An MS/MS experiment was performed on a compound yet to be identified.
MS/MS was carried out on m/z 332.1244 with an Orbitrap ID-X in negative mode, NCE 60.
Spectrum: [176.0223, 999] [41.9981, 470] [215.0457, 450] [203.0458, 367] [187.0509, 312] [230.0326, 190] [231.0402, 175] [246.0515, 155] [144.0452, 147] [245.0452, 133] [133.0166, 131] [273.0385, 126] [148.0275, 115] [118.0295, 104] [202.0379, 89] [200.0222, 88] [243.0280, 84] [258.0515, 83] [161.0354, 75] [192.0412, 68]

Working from [M-H]-: M = 332.1244 + 1.0073 = 333.1317 Da.
Tolerance 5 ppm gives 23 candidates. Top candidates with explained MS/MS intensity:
C10H20N7O4P +0.7 ppm, 79%
C14H21F2N3O2S -1.7 ppm, 91%
C16H19N3O5 -2.4 ppm, 100%
C16H19N3O5 is favoured by the fragmentation data (-2.4 ppm; RDBE 9).
Fragment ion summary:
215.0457 C11H7N2O3-, loss of C5H11NO2
203.0458 C10H7N2O3-, loss of C6H11NO2
187.0509 C10H7N2O2-, loss of C6H11NO3
176.0223 C8H4N2O3-, loss of C8H14NO2
41.9981 CNO-, loss of C15H18N2O4; cyanate
State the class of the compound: Organoheterocyclic compounds > Diazines > Pyrimidines and pyrimidine derivatives
Answer: C16H19N3O5, COC1=Cc2c(nc3n(c2=O)C(C)C(=O)NC3(O)C(C)C)OC=C1
